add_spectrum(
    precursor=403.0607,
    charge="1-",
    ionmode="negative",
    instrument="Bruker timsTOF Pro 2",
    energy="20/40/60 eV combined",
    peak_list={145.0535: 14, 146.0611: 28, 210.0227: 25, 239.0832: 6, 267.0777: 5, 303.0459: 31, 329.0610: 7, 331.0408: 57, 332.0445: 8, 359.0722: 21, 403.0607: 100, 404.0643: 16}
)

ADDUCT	[M-H]-
FORMULA	C18H16N2O7S
SMILES	CN1C(=O)Cc2cc(S(=O)(=O)Nc3cc4c(cc3C(=O)O)OCCO4)ccc21
